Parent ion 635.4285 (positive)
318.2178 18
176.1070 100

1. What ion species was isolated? [2M+H]+
2. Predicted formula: C18H27N3O2
3. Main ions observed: 318.2178 C18H28N3O2+; 176.1070 C11H14NO+
4. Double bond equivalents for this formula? 7
5. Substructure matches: amide, tertiary amine, aniline nitrogen, benzene ring, piperazine, morpholine
6. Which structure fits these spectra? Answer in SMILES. CCN(CC)c1ccc(C(=O)N2CCN3CCOCC3C2)cc1
7. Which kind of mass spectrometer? Bruker timsTOF Pro 2
8. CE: 40 eV
9. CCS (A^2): 252.2
